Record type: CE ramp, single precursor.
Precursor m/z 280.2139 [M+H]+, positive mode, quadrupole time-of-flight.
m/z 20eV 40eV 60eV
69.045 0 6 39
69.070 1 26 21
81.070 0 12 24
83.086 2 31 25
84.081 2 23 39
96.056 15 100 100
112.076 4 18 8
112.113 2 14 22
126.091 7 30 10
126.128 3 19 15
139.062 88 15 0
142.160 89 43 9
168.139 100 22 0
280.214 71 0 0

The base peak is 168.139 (C10H18NO+) when the collision energy is low and 96.056 (C4H6N3+) when it is high.
Suggest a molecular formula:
C14H25N5O
Write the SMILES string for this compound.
CC(C)C1CCCN(C(=O)NCc2ncn(C)n2)CC1
